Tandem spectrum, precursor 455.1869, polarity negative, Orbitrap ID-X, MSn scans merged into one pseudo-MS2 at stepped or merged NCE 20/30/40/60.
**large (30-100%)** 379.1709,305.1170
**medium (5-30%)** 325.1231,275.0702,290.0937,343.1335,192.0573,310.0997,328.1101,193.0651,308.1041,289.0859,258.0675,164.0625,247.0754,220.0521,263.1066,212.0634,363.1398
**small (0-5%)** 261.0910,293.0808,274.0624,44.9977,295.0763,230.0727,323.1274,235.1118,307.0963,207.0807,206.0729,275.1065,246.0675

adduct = [M+HCOO]-
formula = C22H28F2O5
fragments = 379.1709 C21H25F2O4-
class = Lipids and lipid-like molecules > Steroids and steroid derivatives > Hydroxysteroids
smiles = CC1CC2C3CC(F)C4=CC(=O)C=CC4(C)C3(F)C(O)CC2(C)C1(O)C(=O)CO
